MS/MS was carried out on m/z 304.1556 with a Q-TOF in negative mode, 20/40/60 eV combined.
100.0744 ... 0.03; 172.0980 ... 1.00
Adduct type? [M-H]-
Elemental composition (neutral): C17H23NO4
Structure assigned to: 3-[2-(4-methylphenyl)-N-(oxan-4-yl)acetamido]propanoic acid
What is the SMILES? Cc1ccc(CC(=O)N(CCC(=O)O)C2CCOCC2)cc1
